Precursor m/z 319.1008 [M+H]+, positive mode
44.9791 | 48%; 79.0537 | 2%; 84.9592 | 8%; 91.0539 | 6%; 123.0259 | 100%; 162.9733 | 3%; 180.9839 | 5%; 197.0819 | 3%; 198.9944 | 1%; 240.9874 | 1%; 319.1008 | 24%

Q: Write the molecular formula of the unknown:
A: C18H14N4S
Q: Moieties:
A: thioether; benzene ring
Q: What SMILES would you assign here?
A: c1ccc(CSc2ccc3nnc(-c4ccccc4)n3n2)cc1
Q: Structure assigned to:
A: 6-(benzylthio)-3-phenyl-[1,2,4]triazolo[4,3-b]pyridazine
Q: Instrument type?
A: Orbitrap ID-X
Q: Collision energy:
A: stepped or merged NCE 20/30/60
